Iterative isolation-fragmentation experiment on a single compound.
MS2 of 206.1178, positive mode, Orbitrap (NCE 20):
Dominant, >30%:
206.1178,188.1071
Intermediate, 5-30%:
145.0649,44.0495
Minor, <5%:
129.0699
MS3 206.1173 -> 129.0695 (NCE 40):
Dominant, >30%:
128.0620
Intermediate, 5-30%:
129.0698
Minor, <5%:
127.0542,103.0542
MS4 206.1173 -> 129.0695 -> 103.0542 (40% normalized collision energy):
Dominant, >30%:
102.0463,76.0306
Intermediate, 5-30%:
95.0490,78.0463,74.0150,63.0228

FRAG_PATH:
C12H16NO2+ -(C2H7NO2)-> C10H9+ -(C2H2)-> C8H7+
Q: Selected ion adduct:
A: [M+H]+
Q: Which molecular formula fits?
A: C12H15NO2
Q: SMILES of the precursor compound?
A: CN1CC(C(=O)O)C(c2ccccc2)C1
Q: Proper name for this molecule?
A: 1-methyl-4-phenylpyrrolidine-3-carboxylic acid
